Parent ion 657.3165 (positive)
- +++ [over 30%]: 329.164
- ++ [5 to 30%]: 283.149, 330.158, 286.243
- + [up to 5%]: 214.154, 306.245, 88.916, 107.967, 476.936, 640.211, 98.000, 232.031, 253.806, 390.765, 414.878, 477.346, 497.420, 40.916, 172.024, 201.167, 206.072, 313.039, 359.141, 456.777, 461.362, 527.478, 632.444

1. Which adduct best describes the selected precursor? [2M+H]+
2. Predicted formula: C17H20N4O3
3. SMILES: Cc1nc(-c2cccc(NC(=O)C3CCC(C(=O)O)CC3)c2)n[nH]1
4. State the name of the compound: (1r,4r)-4-{[3-(5-methyl-1H-1,2,4-triazol-3-yl)phenyl]carbamoyl}cyclohexane-1-carboxylic acid
5. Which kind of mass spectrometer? Bruker timsTOF Pro 2
6. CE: 20/40/60 eV combined
